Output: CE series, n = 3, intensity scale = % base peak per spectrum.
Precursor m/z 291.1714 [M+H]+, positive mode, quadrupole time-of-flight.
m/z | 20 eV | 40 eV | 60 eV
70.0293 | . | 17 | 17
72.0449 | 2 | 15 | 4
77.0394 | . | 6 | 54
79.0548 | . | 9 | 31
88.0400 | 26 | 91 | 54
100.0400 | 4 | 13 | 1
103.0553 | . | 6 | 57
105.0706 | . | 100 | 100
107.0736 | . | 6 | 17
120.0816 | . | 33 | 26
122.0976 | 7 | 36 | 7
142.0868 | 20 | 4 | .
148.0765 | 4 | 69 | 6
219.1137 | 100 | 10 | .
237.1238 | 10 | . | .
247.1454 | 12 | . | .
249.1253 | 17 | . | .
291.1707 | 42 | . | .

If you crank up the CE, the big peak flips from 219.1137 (C12H15N2O2+) to 105.0706 (C8H9+).
FORMULA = C16H22N2O3
SMILES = Cc1cccc(NC(=O)C(=O)N2CCOCCC2C)c1C
